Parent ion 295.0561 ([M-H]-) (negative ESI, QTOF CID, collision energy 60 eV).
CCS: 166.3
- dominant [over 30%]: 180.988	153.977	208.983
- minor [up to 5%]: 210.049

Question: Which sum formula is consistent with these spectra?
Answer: C13H13FN2O3S
Question: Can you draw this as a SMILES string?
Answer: COc1cc(F)cc2sc(NC(=O)C3CCCO3)nc12
